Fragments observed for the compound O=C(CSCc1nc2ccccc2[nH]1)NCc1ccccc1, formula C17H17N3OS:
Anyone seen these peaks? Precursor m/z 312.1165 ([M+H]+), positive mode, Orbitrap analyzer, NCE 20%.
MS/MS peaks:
<masses>205.043 312.117 163.032 256.054 150.091 131.060 108.081 91.054</masses>
<heights>100 95 66 21 9 6 5 3</heights>
<assignment>"C10H9N2OS+" "C17H18N3OS+" "C8H7N2S+" "" "C9H12NO+" "C8H7N2+" "C7H10N+" "C7H7+"</assignment>
